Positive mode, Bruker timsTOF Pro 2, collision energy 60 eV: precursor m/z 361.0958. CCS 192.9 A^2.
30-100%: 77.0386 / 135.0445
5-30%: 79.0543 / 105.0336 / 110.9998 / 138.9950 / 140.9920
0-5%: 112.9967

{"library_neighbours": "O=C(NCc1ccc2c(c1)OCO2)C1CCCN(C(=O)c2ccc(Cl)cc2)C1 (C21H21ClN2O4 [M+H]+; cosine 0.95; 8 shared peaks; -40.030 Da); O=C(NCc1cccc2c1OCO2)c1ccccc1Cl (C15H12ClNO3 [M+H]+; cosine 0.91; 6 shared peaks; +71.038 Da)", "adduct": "[M+H]+", "formula": "C18H17ClN2O4", "diagnostic_ions": "135.0445 = methylenedioxybenzyl or methoxybenzoyl; 105.0336 = benzoyl; 77.0386 = phenyl", "rdbe": "11", "groups": "amide, benzene ring, aryl chloride", "smiles": "O=C(CCNC(=O)c1ccc(Cl)cc1)NCc1ccc2c(c1)OCO2", "name": "N-[(1,3-dioxaindan-5-yl)methyl]-3-[(4-chlorophenyl)formamido]propanamide"}
